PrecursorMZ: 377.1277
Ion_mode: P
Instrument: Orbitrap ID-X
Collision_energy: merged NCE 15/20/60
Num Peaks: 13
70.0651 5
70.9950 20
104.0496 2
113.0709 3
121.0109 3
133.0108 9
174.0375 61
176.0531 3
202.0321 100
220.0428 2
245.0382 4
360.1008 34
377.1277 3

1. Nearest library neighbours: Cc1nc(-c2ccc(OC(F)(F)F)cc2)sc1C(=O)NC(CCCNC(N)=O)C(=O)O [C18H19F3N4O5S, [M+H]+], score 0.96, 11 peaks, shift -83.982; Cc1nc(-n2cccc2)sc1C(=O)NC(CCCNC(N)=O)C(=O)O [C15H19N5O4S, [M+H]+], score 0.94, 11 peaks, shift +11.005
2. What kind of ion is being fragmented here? [M+H]+
3. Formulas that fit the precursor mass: C15H28ClF2O2PS (0.0 ppm), C17H20N4O4S (-0.3 ppm), C12H27Cl2N4O3P (+1.7 ppm), C19H22Cl2N4 (-4.6 ppm); 65 CHNOPSFCl formulas within 5 ppm
4. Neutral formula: C17H20N4O4S
5. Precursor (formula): C17H21N4O4S+
6. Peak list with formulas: 360.1008 C17H18N3O4S+, 202.0321 C11H8NOS+, 174.0375 C10H8NS+
7. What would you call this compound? EiM08-03954
8. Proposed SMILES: Cc1nc(-c2ccccc2)sc1C(=O)NC(CCCNC(N)=O)C(=O)O
